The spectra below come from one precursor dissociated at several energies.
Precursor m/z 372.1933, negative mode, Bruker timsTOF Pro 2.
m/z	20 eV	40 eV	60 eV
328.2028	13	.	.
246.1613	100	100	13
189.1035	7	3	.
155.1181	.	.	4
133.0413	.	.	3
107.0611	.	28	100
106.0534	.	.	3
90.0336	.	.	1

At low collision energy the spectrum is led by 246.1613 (C14H20N3O-); at high energy, 107.0611 (C6H7N2-) takes over.
ADDUCT: [M-H]-
FORMULA: C20H27N3O4
SMILES: O=C(CN1CCCCCC1)Nc1cccc(NC(=O)C2(C(=O)O)CCC2)c1
